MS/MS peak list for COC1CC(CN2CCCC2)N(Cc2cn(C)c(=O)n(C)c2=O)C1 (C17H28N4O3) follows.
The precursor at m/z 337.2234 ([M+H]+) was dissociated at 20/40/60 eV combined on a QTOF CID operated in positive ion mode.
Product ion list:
m/z	Intensität	Zuordnung
96.045	57	C5H6NO+
114.092	3	C6H12NO+
153.066	100	C7H9N2O2+
209.092	4	C10H13N2O3+
234.124	3	C12H16N3O2+
266.151	50	C13H20N3O3+
337.224	78	C17H29N4O3+
